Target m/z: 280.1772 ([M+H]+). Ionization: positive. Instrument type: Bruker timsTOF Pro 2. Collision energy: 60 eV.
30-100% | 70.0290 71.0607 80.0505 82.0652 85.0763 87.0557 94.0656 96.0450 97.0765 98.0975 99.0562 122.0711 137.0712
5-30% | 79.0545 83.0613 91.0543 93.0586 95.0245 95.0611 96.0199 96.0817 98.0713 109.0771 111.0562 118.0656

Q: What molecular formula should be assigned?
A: C13H21N5O2
Q: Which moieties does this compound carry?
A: amide, lactam, piperazine
Q: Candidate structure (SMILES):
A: n1ncc(C(=O)N2CCNC(=O)C2CC(C)C)n1CC
